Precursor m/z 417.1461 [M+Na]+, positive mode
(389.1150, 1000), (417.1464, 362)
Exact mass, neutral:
394.1560
Formula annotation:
C22H23ClN4O
Any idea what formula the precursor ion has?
C22H23ClN4NaO+
Main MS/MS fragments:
389.1150 C20H19ClN4NaO+
Which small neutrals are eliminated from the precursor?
C2H4 (ethylene) to 389.1150
Candidate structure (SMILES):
O=C(N1CCCC(c2nnc3ccccn23)C1)C1(c2cccc(Cl)c2)CCC1
Which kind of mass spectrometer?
Bruker timsTOF Pro 2
CE:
40 eV
Collision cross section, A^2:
192.6
